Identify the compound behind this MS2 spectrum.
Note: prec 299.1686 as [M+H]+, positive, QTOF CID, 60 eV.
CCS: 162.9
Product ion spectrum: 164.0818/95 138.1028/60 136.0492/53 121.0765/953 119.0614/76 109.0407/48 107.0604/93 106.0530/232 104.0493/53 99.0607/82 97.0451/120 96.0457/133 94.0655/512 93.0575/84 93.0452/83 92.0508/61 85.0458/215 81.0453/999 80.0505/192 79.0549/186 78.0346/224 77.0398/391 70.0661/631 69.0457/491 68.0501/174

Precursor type [M+H]+; M(neutral) = 299.1686 - 1.0073 = 298.1613 Da.
Exam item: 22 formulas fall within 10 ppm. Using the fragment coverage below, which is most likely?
C14H20F2N4O +2.7 ppm, 100%
C14H23FN4S -4.8 ppm, 97%
C17H19FN4 +6.5 ppm, 95%
The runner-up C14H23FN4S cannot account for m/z 164.0818, which C14H20F2N4O explains as C8H10N3O+.
Most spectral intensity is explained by C14H20F2N4O; it sits at +2.7 ppm with RDBE 6.
Breaking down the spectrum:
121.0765 C7H9N2+, loss of C7H12F2N2O
106.0530 C6H6N2+, loss of C8H15F2N2O
97.0451 C6H6F+, loss of C8H15FN4O
96.0457 C5H6NO+, loss of C9H15F2N3
94.0655 C6H8N+, loss of C8H13F2N3O
85.0458 C5H6F+, loss of C9H15FN4O
70.0661 C4H8N+, loss of C10H13F2N3O; pyrrolinium (proline/pyrrolidine immonium)
69.0457 C3H5N2+, loss of C11H16F2N2O
68.0501 C4H6N+, loss of C10H15F2N3O
The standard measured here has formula C14H20F2N4O and structure n1(C2CCN(C(=O)NCC3CCCC3(F)F)C2)cccn1.
